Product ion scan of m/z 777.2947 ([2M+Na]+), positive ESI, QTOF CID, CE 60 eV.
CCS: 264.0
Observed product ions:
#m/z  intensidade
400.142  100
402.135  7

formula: C17H23N5O3S
rdbe: 9
